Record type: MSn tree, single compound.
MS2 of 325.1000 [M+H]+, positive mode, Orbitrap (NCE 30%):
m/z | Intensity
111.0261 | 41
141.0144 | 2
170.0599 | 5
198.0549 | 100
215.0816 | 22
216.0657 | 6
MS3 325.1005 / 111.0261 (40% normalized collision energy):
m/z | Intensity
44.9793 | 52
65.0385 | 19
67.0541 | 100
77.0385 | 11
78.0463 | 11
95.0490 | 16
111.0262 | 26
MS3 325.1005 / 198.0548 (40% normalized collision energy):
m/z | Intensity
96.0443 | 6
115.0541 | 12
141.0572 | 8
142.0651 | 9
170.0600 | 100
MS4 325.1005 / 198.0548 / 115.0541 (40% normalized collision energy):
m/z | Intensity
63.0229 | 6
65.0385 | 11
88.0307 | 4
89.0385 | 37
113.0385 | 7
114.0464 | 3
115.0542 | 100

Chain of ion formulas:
C18H17N2O2S+, minus C12H10N2O2 gives C6H7S+
C18H17N2O2S+, minus C6H9NS gives C12H8NO2+
{"formula": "C18H16N2O2S", "smiles": "O=C(NCCc1cccs1)c1cccc(Oc2ccccn2)c1"}
